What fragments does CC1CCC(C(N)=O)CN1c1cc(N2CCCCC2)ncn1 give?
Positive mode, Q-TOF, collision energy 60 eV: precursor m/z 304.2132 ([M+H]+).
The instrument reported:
strong (>30%): 135.067 [C6H7N4+] 135.092 191.130 [C10H15N4+]
medium (5-30%): 81.070 [C6H9+] 84.081 [C5H10N+] 123.067 [C5H7N4+] 161.083 [C8H9N4+] 179.130 [C9H15N4+] 180.114 189.114 [C10H13N4+] 203.130 [C11H15N4+] 205.145 [C11H17N4+] 217.145 [C12H17N4+] 259.193 [C15H23N4+]
CCS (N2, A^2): 179.1
